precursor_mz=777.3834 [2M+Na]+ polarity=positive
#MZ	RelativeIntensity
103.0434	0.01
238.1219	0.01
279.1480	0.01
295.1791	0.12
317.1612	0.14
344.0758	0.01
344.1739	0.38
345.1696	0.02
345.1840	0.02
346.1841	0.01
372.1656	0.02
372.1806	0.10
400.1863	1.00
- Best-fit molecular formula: C20H23N7O
- MS2 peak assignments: 400.1863 C20H23N7NaO+
- What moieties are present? amide; benzene ring; piperidine
- What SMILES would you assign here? Cc1cccc2c1N(C(=O)C1CCN(c3ccc4nnnn4n3)CC1)CCC2
- What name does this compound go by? 8-methyl-1-(1-{[1,2,3,4]tetrazolo[1,5-b]pyridazin-6-yl}piperidine-4-carbonyl)-1,2,3,4-tetrahydroquinoline
- Which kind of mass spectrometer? Bruker timsTOF Pro 2
- Collision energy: 40 eV
- Collision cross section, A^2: 259.6
